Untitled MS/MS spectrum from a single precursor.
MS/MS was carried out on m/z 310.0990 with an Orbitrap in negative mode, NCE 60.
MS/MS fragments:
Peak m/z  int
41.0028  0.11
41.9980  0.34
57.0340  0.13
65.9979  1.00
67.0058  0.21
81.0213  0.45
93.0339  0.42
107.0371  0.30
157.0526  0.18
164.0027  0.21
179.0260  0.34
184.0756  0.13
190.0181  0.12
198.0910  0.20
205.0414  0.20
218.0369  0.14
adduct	[M-H]-
neutral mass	311.1077
precursor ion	C19H17ClNO-
fragments	198.0910 C13H12NO-; 179.0260 C10H8ClO-; 164.0027 C9H5ClO-; 107.0371 C6H5NO-; 93.0339 C6H5O-; 81.0213 C4H3NO-; 67.0058 C3HNO-; 65.9979 C3NO-
formula	C19H18ClNO
rdbe	11
groups	ketone, benzene ring, aryl chloride
smiles	O=C1C=C(NCc2ccccc2)CC(c2ccc(Cl)cc2)C1
